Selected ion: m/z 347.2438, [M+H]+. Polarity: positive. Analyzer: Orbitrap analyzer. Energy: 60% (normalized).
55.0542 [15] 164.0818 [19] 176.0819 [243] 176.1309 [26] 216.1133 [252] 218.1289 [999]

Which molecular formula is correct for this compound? C19H30N4O2. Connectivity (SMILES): CCC1(C)CN(C(=O)NCc2cc(C)nc(N3CCCC3)c2)CCO1.
